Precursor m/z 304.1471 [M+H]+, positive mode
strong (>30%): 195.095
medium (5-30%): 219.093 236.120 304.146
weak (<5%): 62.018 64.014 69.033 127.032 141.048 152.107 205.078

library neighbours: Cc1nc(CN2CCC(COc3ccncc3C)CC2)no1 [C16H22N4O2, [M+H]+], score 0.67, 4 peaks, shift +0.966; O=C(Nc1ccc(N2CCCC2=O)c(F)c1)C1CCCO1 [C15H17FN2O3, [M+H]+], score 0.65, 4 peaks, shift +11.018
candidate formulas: C14H23FNO3P (-0.4 ppm), C16H21N3OS (-2.3 ppm), C7H20F2N7O2P (+4.6 ppm), C12H24ClF2NO3 (-4.8 ppm); 15 CHNOPSFCl formulas within 5 ppm
formula: C16H21N3OS
precursor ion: C16H22N3OS+
fragments: 195.095 C10H15N2S+; 152.107 C9H14NO+; 127.032 C5H7N2S+
rdbe: 8
smiles: c1ccc(C)c(OCC2CCN(c3ncc(C)s3)CC2)n1
instrument: Orbitrap ID-X
collision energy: NCE 30
